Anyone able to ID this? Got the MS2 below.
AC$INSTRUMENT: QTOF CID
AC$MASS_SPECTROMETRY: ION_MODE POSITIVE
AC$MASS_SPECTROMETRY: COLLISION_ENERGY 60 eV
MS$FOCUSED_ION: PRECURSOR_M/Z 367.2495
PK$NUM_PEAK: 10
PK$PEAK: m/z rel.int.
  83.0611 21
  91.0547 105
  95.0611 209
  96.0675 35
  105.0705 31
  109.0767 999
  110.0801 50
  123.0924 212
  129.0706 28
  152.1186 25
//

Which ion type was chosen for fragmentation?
[M+H]+
Uncharged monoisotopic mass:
366.2420
Any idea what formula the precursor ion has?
C22H31N4O+
What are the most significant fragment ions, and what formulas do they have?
123.0924 C7H11N2+, 109.0767 C6H9N2+, 105.0705 C8H9+, 95.0611 C5H7N2+, 91.0547 C7H7+
Formula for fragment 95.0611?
C5H7N2+
Assign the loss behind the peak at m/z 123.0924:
C15H20N2O
Any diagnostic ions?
91.0547 = benzyl/tropylium
Predicted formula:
C22H30N4O
Structure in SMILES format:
Cn1ncc2c1CCCN(C(=O)NCC1CCCCC1c1ccccc1)C2
What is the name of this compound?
1-methyl-N-[(2-phenylcyclohexyl)methyl]-1H,4H,5H,6H,7H,8H-pyrazolo[4,3-c]azepine-5-carboxamide
